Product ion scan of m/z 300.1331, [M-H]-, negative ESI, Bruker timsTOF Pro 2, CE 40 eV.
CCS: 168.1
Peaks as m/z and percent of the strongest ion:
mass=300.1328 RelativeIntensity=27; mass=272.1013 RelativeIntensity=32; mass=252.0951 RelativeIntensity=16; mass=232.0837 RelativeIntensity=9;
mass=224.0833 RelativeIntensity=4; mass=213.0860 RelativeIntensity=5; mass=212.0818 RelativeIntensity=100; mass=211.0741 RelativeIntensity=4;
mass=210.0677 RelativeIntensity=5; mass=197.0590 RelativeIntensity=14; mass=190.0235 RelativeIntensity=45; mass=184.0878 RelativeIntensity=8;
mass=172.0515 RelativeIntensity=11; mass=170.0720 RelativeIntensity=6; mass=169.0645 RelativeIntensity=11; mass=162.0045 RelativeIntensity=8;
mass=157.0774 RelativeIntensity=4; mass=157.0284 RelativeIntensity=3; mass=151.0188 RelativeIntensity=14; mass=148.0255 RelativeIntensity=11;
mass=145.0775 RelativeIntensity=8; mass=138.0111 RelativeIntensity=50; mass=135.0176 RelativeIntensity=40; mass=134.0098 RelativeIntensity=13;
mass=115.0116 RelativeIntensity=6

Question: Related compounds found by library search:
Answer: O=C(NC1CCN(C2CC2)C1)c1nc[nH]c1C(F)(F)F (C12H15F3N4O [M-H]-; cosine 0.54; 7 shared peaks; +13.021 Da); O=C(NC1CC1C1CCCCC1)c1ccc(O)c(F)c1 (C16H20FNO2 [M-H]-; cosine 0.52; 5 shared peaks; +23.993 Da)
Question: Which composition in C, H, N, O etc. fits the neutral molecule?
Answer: C14H18F3N3O
Question: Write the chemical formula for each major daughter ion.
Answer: 272.1013 C12H13F3N3O-, 252.0951 C12H12F2N3O-, 232.0837 C10H11F3N2O-, 190.0235 C6H3F3N3O-, 162.0045 C5HF3N2O-, 138.0111 C5HFN3O-, 135.0176 C4H2F3N2-, 134.0098 C4HF3N2-
Question: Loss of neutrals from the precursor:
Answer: C2H4 (ethylene) to 272.1013
Question: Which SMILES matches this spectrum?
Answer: CC(C)C1N(C(=O)c2nc[nH]c2C(F)(F)F)CC12CCC2
Question: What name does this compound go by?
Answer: 1-(propan-2-yl)-2-[5-(trifluoromethyl)-1H-imidazole-4-carbonyl]-2-azaspiro[3.3]heptane
